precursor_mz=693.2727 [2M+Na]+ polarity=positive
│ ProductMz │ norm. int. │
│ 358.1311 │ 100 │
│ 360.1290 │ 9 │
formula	C15H21N5O2S
precursor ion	C30H42N10NaO4S2+
fragments	358.1311 C15H21N5NaO2S+
instrument	Bruker timsTOF Pro 2
collision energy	20 eV
ccs	248.5
